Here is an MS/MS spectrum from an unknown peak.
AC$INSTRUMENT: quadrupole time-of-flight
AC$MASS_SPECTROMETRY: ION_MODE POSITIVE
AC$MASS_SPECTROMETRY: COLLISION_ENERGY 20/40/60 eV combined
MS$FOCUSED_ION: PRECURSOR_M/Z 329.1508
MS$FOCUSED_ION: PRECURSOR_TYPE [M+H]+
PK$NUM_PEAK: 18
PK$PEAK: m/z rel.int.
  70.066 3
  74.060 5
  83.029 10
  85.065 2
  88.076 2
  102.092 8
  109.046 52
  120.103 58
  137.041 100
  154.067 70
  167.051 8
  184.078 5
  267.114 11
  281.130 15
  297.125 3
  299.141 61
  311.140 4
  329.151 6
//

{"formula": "C15H21FN2O5", "smiles": "COCCC(CO)NC(=O)NCc1cc(F)cc2c1OCOC2"}
